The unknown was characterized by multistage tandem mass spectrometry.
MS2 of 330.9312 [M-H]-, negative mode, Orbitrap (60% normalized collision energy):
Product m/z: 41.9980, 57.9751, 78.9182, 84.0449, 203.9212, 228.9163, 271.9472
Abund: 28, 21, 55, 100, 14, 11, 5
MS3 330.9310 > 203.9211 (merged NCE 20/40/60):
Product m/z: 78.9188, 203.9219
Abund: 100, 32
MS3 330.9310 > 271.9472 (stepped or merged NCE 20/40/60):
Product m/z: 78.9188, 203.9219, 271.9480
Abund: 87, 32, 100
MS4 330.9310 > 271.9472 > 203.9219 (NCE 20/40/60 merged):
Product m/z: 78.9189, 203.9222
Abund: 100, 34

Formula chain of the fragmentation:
C11H9BrClN2OS- -(C5H5NOS)-> C6H4BrClN-
C11H9BrClN2OS- -(CHNS)-> C10H8BrClNO- -(C4H4O)-> C6H4BrClN-
{"formula": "C11H10BrClN2OS", "smiles": "O=C(NC(=S)Nc1ccc(Br)c(Cl)c1)C1CC1"}
